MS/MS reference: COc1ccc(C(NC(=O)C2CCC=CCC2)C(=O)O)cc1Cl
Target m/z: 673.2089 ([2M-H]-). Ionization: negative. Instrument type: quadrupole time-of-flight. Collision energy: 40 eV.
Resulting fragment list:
# m/e height assignment
154.0063 2.3 C7H5ClNO-
228.1399 5.7 C15H18NO-
256.1348 10.6 C16H18NO2-
292.1112 100.0 C16H19ClNO2-
336.1001 4.0 C17H19ClNO4-
